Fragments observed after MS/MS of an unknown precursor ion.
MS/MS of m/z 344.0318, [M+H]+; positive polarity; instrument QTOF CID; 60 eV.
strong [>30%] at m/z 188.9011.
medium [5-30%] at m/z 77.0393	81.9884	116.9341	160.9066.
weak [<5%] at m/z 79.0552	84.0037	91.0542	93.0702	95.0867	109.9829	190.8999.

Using [M+H]+, the arithmetic 344.0318 - 1.0073 gives 343.0245 Da for M.
Allowing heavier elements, C14H18BrNO2S fits at +1.1 ppm (RDBE 6).
Observed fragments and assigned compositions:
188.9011 C5H2BrOS+, loss of C9H17NO
160.9066 C4H2BrS+, loss of C10H17NO2
81.9884 C4H2S+, loss of C10H17BrNO2
79.0552 C6H7+, loss of C8H12BrNO2S
77.0393 C6H5+, loss of C8H14BrNO2S
Candidate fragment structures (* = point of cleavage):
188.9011 *C(=O)c1cc(Br)cs1
160.9066 *c1cc(Br)cs1
81.9884 *c1csc(*)c1
Structure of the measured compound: 4-bromo-N-({7-oxaspiro[3.5]nonan-1-yl}methyl)thiophene-2-carboxamide, C14H18BrNO2S, O=C(NCC1CCC12CCOCC2)c1cc(Br)cs1.
